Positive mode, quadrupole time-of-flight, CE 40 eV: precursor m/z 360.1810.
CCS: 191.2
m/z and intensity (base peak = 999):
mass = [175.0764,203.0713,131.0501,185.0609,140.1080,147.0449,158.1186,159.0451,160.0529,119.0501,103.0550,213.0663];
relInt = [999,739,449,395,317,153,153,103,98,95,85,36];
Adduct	[M+H]+
Formula	C20H25NO5
Smiles	c1c(C2CC2C(=O)N2CCCCC2CCC(=O)O)ccc2c1OCCO2
